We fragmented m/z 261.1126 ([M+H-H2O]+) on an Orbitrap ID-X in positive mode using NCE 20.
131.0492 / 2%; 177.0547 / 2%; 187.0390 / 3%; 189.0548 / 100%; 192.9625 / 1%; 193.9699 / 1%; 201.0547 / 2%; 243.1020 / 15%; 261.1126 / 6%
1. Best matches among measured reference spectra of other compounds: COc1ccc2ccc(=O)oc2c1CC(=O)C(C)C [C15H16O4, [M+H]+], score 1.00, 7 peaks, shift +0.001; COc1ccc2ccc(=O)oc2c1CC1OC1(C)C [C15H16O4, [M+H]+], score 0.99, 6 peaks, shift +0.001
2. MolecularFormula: C15H18O5
3. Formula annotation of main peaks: 243.1020 C15H15O3+, 189.0548 C11H9O3+
4. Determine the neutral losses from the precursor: H2O (water) to 243.1020
5. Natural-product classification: Shikimates and Phenylpropanoids / Coumarins / Simple coumarins
6. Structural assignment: COc1ccc2ccc(=O)oc2c1CC(O)C(C)(C)O
7. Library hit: Meranzin
8. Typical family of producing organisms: Rutaceae
